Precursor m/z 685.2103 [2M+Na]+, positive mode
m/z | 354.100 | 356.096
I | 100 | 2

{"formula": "C15H17N5O2S", "smiles": "c1ccc2nn(CCC(=O)NCCc3nc(C)cs3)c(=O)n2c1", "instrument": "Bruker timsTOF Pro 2", "collision_energy": "60 eV", "ccs": "254.9"}
